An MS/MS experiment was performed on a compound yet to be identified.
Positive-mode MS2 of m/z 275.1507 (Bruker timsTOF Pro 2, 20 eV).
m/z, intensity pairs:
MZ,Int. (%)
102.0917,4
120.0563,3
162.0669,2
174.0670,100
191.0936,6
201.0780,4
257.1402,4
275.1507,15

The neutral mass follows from [M+H]+ as 275.1507 - 1.0073 = 274.1434 Da.
12 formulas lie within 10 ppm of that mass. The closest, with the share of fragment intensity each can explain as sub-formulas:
C14H18N4O2 +1.6 ppm, 100%
C11H19FN4O3 -2.5 ppm, 100%
C12H23N2O3P -4.4 ppm, 100%
Coverage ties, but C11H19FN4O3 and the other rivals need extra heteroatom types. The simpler C14H18N4O2 is right (+1.6 ppm; RDBE 8).
Observed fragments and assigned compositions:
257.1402 C14H17N4O+, loss of water (H2O)
201.0780 C10H9N4O+, loss of C4H10O
191.0936 C9H11N4O+, loss of C5H8O
174.0670 C9H8N3O+, loss of C5H11NO
102.0917 C5H12NO+, loss of C9H7N3O
Fragment-to-structure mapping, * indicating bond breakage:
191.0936 *NCCc1nc(-c2ccccn2)no1
174.0670 *CCc1nc(-c2ccccn2)no1
102.0917 *NC(=O)C(C)(C)C
Correct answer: CC(C)(C)C(=O)NCCc1nc(-c2ccccn2)no1 with formula C14H18N4O2
